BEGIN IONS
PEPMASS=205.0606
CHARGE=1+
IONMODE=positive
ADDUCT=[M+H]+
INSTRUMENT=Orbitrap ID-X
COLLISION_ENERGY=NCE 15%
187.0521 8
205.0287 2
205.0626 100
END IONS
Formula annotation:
C10H8N2O3
